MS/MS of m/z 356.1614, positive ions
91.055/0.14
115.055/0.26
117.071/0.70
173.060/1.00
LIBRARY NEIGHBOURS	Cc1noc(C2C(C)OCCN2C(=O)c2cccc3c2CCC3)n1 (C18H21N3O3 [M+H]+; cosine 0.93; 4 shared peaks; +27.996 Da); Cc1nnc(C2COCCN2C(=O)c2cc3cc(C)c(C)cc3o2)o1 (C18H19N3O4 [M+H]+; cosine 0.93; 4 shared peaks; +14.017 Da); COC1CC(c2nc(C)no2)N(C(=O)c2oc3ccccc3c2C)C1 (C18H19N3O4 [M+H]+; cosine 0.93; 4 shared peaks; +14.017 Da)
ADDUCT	[M+H]+
CANDIDATE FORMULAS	C19H21N3O4 (+2.6 ppm), C13H22N7O3P (+5.5 ppm), C11H23ClF5N5 (-5.9 ppm), C19H24ClF2NO (+7.5 ppm), C16H23ClFN5O (-9.6 ppm); 57 CHNOPSFCl formulas within 10 ppm
FORMULA	C19H21N3O4
PRECURSOR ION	C19H22N3O4+
FRAGMENTS	173.060 C11H9O2+, 117.071 C9H9+, 115.055 C9H7+
SMILES	COC1CC(c2nnc(C)o2)N(C(=O)c2cc3cc(C)c(C)cc3o2)C1
INSTRUMENT	Bruker timsTOF Pro 2
COLLISION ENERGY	60 eV
CCS	188.7
